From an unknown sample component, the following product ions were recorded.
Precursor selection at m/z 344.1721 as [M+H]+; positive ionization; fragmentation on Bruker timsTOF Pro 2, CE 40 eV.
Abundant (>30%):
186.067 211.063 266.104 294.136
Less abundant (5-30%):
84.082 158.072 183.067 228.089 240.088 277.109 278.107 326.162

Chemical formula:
C17H21N5O3
Annotation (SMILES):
COCCC(C)(O)CNc1nc2c(cnn2-c2ccccc2)c(=O)[nH]1
